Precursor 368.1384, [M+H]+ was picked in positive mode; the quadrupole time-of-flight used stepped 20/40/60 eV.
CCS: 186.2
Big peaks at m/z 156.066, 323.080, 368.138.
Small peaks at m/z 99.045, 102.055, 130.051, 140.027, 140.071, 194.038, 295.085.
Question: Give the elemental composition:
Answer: C17H22ClN3O4
Question: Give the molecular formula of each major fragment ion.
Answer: 323.080 C15H16ClN2O4+, 156.066 C7H10NO3+, 102.055 C4H8NO2+
Question: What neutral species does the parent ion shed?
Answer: C2H7N (dimethylamine or ethylamine) to 323.080
Question: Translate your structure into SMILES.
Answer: CN(C)CCN(CC(=O)O)C(=O)C1CC(=O)N(c2ccc(Cl)cc2)C1
Question: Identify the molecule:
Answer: 2-{1-[1-(4-chlorophenyl)-5-oxopyrrolidin-3-yl]-N-[2-(dimethylamino)ethyl]formamido}acetic acid
